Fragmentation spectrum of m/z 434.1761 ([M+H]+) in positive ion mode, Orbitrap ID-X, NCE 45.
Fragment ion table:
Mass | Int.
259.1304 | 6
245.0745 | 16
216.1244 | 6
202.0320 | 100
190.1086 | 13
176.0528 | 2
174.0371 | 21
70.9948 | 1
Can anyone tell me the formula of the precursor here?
C22H24N7OS+
Seeing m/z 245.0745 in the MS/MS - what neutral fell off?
C9H11N5
Formula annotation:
C22H23N7OS
Annotated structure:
Cc1cc(C)n(-c2cc(NCCNC(=O)c3sc(-c4ccccc4)nc3C)ncn2)n1
